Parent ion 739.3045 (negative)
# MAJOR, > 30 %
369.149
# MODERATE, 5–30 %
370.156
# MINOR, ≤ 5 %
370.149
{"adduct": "[2M-H]-", "neutral_mass": "370.1562", "formula": "C17H26N2O5S", "fragments": "369.149 C17H25N2O5S-", "instrument": "Bruker timsTOF Pro 2", "collision_energy": "20 eV", "ccs": "259.2"}
